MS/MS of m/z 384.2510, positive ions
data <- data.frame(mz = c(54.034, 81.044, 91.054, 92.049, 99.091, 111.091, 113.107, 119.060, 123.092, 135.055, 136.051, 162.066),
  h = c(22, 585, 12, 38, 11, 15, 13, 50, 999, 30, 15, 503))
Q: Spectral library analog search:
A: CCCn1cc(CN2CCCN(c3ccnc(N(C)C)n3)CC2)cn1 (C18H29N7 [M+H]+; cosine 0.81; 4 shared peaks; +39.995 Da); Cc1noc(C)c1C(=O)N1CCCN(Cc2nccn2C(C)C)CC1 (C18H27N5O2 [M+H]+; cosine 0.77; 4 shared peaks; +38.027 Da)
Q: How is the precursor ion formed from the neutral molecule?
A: [M+H]+
Q: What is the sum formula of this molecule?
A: C20H29N7O
Q: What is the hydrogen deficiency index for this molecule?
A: 10
Q: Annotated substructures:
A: tertiary amine, urea, pyrazole
Q: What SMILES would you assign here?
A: CCCn1cc(CN2CCCN(C(=O)Nc3ccc(C4CC4)nn3)CC2)cn1
Q: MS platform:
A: Orbitrap ID-X
Q: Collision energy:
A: NCE 60
